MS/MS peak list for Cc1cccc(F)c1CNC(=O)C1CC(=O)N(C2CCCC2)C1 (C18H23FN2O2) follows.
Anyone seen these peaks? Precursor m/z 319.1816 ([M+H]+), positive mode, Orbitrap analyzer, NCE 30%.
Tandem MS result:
69.0695 21 C5H9+
98.0960 642 C6H12N+
112.0389 30 C5H6NO2+
123.0601 999 C8H8F+
141.0656 26 C6H9N2O2+
222.0927 77 C12H13FNO2+
251.1195 59 C13H16FN2O2+
